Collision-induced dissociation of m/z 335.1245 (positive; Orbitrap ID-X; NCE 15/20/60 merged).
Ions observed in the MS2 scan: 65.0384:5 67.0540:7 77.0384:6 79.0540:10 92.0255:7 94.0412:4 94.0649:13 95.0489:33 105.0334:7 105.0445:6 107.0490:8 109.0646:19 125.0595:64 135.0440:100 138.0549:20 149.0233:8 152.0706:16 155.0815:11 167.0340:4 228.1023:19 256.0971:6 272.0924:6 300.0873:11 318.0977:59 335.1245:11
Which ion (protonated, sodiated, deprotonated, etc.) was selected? [M+H]+. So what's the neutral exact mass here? 334.1165. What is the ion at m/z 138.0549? C7H8NO2+. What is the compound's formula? C16H18N2O6. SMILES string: COc1cccc(C(=O)NC2CC(N)(C(=O)O)C3C(C(=O)O)C23)c1.
